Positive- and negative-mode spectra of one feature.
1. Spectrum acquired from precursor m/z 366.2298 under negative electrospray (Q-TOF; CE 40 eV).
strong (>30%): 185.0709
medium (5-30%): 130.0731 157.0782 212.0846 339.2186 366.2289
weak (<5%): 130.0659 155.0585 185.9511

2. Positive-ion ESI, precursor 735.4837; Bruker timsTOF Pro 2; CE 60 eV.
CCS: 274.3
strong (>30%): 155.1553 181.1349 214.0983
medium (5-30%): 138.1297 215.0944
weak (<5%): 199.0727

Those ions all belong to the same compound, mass 367.2371 from 366.2298 as [M-H]-; 367.2382 from 735.4837 as [2M+H]+.
formula	C21H29N5O
fragments	from the [M-H]- precursor, 339.2186 C20H27N4O-; 185.0709 C11H9N2O-; 157.0782 C10H9N2-
name	N-[1-(2,4-dimethylphenyl)-1H-pyrazol-4-yl]-4-(pyrrolidin-3-yl)piperidine-1-carboxamide
smiles	Cc1ccc(-n2cc(NC(=O)N3CCC(C4CCNC4)CC3)cn2)c(C)c1
